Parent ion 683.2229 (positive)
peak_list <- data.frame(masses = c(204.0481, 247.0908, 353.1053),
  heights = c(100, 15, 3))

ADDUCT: [2M+Na]+
FORMULA: C16H18N4O2S
RDBE: 10
GROUPS: methoxy; tertiary amine; benzene ring; thiazole
SMILES: COc1ccc(-c2nc(CN(C)Cc3noc(C)n3)cs2)cc1
INSTRUMENT: Bruker timsTOF Pro 2
COLLISION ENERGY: 60 eV
CCS: 239.4
